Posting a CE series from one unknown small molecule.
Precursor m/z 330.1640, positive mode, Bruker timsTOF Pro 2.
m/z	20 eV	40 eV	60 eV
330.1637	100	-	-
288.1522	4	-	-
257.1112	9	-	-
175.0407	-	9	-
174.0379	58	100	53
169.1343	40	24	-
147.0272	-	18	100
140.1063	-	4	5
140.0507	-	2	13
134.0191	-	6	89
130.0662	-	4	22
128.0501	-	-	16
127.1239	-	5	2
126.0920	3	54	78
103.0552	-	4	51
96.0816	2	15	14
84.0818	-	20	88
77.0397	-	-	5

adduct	[M+H]+
fragments	174.0379 C10H8NS+, 169.1343 C9H17N2O+, 126.0920 C7H12NO+, 96.0816 C6H10N+, 84.0818 C5H10N+
formula	C18H23N3OS
smiles	C(C)(=O)N(C)C1CCN(Cc2ncc(-c3ccccc3)s2)CC1
